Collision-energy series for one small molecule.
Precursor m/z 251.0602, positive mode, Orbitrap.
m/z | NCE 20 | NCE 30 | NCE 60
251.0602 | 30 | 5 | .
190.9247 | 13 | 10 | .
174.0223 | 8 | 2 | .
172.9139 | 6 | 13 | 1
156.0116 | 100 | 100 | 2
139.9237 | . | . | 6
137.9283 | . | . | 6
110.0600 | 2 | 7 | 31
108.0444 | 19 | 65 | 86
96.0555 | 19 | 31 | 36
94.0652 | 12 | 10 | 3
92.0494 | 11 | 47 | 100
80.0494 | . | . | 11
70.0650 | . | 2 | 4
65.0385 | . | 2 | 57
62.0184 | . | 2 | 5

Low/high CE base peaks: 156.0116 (C6H6NO2S+) / 92.0494 (C6H6N+).
Which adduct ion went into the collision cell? [M+H]+. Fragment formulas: 156.0116 C6H6NO2S+; 96.0555 C4H6N3+; 94.0652 C6H8N+; 92.0494 C6H6N+. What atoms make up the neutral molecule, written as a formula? C10H10N4O2S. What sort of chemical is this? Benzenesulfonamides. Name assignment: sulfadiazine. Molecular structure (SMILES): Nc1ccc(S(=O)(=O)Nc2ncccn2)cc1.
